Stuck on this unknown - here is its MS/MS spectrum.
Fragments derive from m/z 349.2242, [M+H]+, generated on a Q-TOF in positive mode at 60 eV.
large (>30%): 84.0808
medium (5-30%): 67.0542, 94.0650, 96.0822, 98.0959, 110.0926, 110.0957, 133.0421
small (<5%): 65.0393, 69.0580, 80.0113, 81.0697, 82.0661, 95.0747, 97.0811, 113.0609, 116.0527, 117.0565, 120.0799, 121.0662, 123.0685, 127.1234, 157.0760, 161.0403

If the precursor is [M+H]+, then M = 349.2242 - 1.0073 = 348.2169 Da.
Elemental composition C18H28N4O3 (+2.2 ppm, RDBE 7), picked from 22 formulas within 10 ppm.
Key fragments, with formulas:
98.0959 C6H12N+, loss of C12H17N3O3
96.0822 C6H10N+, loss of C12H19N3O3
94.0650 C6H8N+, loss of C12H21N3O3
84.0808 C5H10N+, loss of C13H19N3O3
67.0542 C5H7+, loss of C13H22N4O3
Structure: O(C)c1ccc(C)cc1NC(=O)CNC(=O)CN1CC(C)C(CN)C1 (C18H28N4O3).
